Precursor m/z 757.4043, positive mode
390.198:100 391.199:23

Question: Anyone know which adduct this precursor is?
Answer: [2M+Na]+
Question: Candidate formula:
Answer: C19H27F2N3O2
Question: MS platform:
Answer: Bruker timsTOF Pro 2
Question: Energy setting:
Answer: 40 eV
Question: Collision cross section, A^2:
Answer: 281.6
